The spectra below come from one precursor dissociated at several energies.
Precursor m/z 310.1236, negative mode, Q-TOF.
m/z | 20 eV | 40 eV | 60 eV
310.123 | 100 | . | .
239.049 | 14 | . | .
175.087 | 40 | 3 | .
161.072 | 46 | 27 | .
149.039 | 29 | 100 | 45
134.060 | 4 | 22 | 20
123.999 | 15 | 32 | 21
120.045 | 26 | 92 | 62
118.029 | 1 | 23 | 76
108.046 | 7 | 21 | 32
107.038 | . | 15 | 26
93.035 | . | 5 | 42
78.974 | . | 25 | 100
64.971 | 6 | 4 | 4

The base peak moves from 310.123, C14H20N3O3S-, at the lowest energy to 78.974, HNO2S-, at the highest.
Question: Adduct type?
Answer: [M-H]-
Question: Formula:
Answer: C14H21N3O3S
Question: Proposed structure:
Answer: O=S(=O)(N1CCCC1)N1CCN(c2ccccc2O)CC1
